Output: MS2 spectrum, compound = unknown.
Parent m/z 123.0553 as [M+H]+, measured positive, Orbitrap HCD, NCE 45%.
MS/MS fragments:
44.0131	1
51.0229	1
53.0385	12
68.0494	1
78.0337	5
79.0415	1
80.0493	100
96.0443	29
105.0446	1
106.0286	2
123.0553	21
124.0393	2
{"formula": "C6H6N2O", "smiles": "NC(=O)c1cccnc1", "name": "nicotinamide"}
